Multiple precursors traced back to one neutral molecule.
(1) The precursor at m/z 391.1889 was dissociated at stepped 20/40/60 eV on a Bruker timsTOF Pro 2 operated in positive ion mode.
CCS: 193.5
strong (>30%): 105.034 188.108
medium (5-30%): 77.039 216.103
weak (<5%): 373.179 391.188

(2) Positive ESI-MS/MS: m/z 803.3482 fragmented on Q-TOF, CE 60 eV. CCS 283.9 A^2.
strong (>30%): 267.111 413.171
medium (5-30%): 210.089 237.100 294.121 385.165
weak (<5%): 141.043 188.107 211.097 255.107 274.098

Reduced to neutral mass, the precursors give 390.1816 from 391.1889 as [M+H]+, 390.1795 from 803.3482 as [2M+Na]+.
1. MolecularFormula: C21H22N6O2
2. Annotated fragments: from the [2M+Na]+ precursor, 267.111 C14H16N2NaO2+; 237.100 C13H14N2NaO+; 210.089 C12H13NNaO+; 188.107 C12H14NO+
3. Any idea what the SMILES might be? c1(-n2nnnc2CNC(=O)C2(C)CCCN2C(=O)c2ccccc2)ccccc1
